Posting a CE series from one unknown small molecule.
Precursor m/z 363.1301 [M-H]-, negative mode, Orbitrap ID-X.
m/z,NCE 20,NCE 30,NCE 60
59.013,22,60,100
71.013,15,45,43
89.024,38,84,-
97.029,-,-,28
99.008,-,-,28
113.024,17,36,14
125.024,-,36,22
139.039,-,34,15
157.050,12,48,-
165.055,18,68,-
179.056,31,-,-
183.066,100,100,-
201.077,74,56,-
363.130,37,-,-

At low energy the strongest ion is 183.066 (C9H11O4-), but at high energy 59.013 (C2H3O2-) outgrows it.
formula	C15H24O10
name	Harpagide
smiles	OC1C(OC2OC=CC3(O)C(O)CC(C)(O)C23)OC(CO)C(O)C1O
